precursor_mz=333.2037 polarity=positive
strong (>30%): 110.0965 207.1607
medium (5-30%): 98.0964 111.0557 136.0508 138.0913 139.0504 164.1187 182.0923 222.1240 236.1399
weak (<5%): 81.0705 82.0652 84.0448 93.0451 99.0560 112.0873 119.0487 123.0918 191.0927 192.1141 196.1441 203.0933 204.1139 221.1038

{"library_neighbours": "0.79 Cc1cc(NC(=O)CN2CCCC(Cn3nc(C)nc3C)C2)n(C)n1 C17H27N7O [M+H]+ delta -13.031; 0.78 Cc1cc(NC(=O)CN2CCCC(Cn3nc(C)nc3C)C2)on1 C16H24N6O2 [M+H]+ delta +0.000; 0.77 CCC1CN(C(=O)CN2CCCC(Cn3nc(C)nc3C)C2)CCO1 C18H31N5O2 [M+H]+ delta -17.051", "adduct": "[M+H]+", "neutral_mass": "332.1961", "candidate_formulas": "C16H24N6O2 (+1.1 ppm), C13H28ClF3N4 (+2.9 ppm), C20H28O4 (-7.0 ppm), C13H28N6O2S (-9.1 ppm); 26 CHNOPSFCl formulas within 10 ppm", "formula": "C16H24N6O2", "smiles": "Cc1nc(C)n(CC2CCCN(CC(=O)Nc3cc(C)on3)C2)n1", "instrument": "Bruker timsTOF Pro 2", "collision_energy": "40 eV", "ccs": "180.1"}
